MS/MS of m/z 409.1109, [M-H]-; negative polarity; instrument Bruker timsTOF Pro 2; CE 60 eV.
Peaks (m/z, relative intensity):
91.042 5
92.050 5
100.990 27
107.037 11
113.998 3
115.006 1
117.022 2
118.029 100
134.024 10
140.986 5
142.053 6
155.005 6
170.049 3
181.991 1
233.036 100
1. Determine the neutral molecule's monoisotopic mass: 410.1179
2. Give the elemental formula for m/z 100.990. C3H2ClN2-
3. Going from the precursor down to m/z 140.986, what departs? C13H20N2O2S
4. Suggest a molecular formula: C18H23ClN4O3S
5. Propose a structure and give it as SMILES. c1cc(S(=O)(=O)N(C)C2CCCCC2)ccc1NC(=O)Cn1cc(Cl)cn1
